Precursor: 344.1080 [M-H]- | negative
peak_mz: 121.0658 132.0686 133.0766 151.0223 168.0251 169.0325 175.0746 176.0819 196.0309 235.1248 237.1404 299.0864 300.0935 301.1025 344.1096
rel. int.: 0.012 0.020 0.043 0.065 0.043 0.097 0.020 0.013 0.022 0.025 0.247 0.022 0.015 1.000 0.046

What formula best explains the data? C17H19N3O3S
What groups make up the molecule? aniline nitrogen, sulfonamide, urea, benzene ring
Structure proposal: Cc1ccc(C)c(S(=O)(=O)Nc2ccc3c(c2)CCN3C(N)=O)c1
Identify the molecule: 5-(2,5-dimethylbenzenesulfonamido)-2,3-dihydro-1H-indole-1-carboxamide
Instrument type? Bruker timsTOF Pro 2
CE: 40 eV
CCS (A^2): 183.8
